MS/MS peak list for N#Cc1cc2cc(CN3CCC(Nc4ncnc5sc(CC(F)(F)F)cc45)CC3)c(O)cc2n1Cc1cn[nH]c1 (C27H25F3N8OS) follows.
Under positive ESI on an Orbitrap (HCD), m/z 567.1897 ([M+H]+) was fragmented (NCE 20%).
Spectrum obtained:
Large (> 30 %) | 317.105 [C13H16F3N4S+]	251.093 [C14H11N4O+]
Medium (5–30 %) | 171.056 [C10H7N2O+]
